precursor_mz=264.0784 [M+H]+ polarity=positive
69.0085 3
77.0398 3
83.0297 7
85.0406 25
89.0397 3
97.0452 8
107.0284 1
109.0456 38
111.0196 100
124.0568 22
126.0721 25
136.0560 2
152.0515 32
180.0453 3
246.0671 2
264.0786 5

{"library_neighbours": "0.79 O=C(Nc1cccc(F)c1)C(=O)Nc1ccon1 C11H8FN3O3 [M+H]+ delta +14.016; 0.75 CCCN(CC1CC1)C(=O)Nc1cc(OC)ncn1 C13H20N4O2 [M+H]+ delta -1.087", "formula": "C12H10FN3O3", "precursor_ion": "C12H11FN3O3+", "fragments": "152.0515 C8H7FNO+, 126.0721 C7H9FN+, 124.0568 C7H7FN+, 109.0456 C7H6F+, 85.0406 C3H5N2O+", "smiles": "Cc1cc(F)cc(NC(=O)C(=O)Nc2ccon2)c1", "instrument": "Bruker timsTOF Pro 2", "collision_energy": "stepped 20/40/60 eV", "ccs": "162.2"}
